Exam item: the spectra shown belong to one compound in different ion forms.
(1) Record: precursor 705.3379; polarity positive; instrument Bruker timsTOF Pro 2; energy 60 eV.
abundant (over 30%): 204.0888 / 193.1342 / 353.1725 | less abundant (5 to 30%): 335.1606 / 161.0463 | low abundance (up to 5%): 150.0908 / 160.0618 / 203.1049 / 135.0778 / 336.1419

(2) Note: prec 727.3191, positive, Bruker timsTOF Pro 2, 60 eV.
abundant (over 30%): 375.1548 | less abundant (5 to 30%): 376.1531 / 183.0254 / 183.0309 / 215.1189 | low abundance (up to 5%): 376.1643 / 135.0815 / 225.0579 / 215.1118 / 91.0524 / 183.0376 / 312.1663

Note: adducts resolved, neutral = 352.1653 from 705.3379 as [2M+H]+, 352.1649 from 727.3191 as [2M+Na]+.
Composition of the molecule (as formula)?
C18H20N6O2
Fragment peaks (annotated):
from the [2M+H]+ precursor, 353.1725 C18H21N6O2+, 335.1606 C18H19N6O+, 204.0888 C9H10N5O+, 193.1342 C11H17N2O+, 161.0463 C7H5N4O+
Putative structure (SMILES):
COc1ccccc1C1CN(C(=O)Cc2nc3ncccn3n2)CCN1
What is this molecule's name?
1-[3-(2-methoxyphenyl)piperazin-1-yl]-2-{[1,2,4]triazolo[1,5-a]pyrimidin-2-yl}ethan-1-one
